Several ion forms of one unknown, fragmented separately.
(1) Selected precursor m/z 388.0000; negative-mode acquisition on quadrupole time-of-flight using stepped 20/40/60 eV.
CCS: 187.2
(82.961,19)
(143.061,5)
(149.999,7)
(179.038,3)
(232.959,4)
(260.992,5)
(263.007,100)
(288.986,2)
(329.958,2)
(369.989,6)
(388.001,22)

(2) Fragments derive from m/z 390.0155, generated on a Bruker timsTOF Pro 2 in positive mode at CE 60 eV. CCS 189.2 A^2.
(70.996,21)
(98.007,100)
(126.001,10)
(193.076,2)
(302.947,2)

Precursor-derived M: 389.0073 from 388.0000 as [M-H]-, 389.0082 from 390.0155 as [M+H]+.
Q: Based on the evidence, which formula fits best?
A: C14H13ClFN3O3S2
Q: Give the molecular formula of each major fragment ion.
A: from the [M+H]+ precursor, 126.001 C5H4NOS+
Q: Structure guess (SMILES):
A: O=C(Cc1cscn1)Nc1cc(S(=O)(=O)NC2CC2)c(Cl)cc1F
